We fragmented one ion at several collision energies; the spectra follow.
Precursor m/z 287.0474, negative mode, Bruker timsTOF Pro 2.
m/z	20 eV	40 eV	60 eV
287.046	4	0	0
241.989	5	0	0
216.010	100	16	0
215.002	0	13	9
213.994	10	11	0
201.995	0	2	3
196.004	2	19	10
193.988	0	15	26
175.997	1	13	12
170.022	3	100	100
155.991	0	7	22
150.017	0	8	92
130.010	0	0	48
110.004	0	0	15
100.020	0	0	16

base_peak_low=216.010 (C9H5F3NS-); base_peak_high=170.022 (C8H3F3N-)
Q: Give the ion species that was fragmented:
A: [M-H]-
Q: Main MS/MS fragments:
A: 216.010 C9H5F3NS-, 215.002 C9H4F3NS-, 213.994 C9H3F3NS-, 196.004 C9H4F2NS-, 193.988 C9H2F2NS-, 175.997 C9H3FNS-, 170.022 C8H3F3N-, 155.991 C9H2NS-
Q: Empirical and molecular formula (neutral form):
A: C12H11F3N2OS
Q: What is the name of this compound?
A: 2-{[4-cyano-3-(trifluoromethyl)phenyl]sulfanyl}-N-ethylacetamide
Q: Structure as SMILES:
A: CCNC(=O)CSc1ccc(C#N)c(C(F)(F)F)c1
